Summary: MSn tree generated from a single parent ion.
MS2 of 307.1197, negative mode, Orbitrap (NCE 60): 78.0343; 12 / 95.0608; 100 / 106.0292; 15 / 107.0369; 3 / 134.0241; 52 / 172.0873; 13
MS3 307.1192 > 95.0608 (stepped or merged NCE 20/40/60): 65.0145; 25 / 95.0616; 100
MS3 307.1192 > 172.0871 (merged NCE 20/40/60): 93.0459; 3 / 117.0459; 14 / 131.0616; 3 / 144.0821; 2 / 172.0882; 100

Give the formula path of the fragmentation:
C17H15N4O2- -(C12H8N2O2)-> C5H7N2-
C17H15N4O2- -(C7H5NO2)-> C10H10N3-
Q: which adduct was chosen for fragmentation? [M-H]-
So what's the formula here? C17H16N4O2
Known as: 6-(3,5-DIMETHYL-1H-PYRAZOL-1-YL)-N-(4-HYDROXYPHENYL)PYRIDINE-3-CARBOXAMIDE
Best-matching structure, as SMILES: c1cc(O)ccc1NC(=O)c1ccc(-n2nc(C)cc2C)nc1
